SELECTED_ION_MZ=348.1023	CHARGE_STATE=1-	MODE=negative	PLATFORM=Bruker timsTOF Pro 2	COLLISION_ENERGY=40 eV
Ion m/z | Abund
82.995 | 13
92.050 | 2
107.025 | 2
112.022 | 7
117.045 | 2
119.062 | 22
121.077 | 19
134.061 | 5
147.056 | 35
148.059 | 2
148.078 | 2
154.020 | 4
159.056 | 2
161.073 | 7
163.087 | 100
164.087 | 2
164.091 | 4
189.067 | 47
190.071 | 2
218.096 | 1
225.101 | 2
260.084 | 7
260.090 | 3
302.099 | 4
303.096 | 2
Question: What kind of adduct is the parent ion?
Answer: [M+HCOO]-
Question: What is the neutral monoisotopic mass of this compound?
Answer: 303.1041
Question: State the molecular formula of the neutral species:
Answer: C15H17N3O2S
Question: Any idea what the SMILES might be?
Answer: CC(=O)Nc1cccc(CNC(=O)NCc2cccs2)c1
